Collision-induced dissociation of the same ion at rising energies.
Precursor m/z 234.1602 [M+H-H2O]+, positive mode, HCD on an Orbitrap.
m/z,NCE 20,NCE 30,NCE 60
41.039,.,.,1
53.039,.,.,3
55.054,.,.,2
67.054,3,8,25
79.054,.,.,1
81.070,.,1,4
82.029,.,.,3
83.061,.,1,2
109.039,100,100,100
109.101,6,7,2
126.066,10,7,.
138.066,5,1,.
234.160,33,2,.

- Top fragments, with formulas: 126.066 C5H8N3O+; 109.039 C5H5N2O+; 67.054 C5H7+
- Anyone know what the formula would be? C13H21N3O2
- Enter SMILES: Cn1cc(C(=O)NCC2(O)CCCCCC2)cn1
- Compound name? N-[(1-hydroxycycloheptyl)methyl]-1-methyl-1H-pyrazole-4-carboxamide
